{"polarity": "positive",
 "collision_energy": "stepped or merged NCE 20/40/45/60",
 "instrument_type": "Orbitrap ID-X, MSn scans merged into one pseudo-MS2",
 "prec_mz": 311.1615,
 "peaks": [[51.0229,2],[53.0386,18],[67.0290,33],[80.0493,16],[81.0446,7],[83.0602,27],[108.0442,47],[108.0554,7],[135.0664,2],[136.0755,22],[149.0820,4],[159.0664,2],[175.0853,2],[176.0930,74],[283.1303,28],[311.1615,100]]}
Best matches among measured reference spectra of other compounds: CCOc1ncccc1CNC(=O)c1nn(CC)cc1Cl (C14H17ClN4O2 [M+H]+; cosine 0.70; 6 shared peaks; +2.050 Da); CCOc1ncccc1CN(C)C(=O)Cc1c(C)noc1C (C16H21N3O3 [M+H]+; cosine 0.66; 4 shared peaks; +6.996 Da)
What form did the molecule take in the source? [M+H]+
Monoisotopic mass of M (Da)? 310.1542
Neutral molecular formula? C16H18N6O
Annotate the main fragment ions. 283.1303 C14H15N6O+; 176.0930 C8H10N5+; 108.0442 C6H6NO+; 83.0602 C4H7N2+; 67.0290 C3H3N2+
Putative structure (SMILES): c1cc(OCC)ncc1CNc1cc(-n2ccnc2C)ncn1
